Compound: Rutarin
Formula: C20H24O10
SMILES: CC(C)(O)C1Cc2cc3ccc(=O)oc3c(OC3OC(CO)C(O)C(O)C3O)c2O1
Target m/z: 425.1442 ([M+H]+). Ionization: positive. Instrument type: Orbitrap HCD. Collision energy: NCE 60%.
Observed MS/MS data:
DOMINANT [> 30 %]: 191.0341 / 245.0813. INTERMEDIATE [5–30 %]: 163.0391 / 171.0806 / 192.0419 / 199.0757 / 229.0502 / 263.0920. MINOR [≤ 5 %]: 79.0541 / 89.0386 / 135.0441 / 143.0854 / 145.0283 / 227.0710 / 230.0580.
